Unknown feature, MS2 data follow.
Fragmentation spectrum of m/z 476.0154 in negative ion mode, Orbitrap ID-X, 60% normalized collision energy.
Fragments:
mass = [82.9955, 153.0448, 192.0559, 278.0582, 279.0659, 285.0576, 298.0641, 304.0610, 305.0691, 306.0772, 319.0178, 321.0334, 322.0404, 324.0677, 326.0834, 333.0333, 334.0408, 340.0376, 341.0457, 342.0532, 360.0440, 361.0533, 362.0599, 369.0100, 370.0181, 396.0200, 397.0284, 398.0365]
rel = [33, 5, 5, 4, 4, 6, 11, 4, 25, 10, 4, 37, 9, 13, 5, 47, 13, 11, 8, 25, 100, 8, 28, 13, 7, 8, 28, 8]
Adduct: [M-H]-
Formula: C20H14Cl2FN5O2S
Smiles: CS(=O)(=O)Nc1cc(-c2ccc3ncnc(Nc4ccc(F)c(Cl)c4)c3c2)cnc1Cl
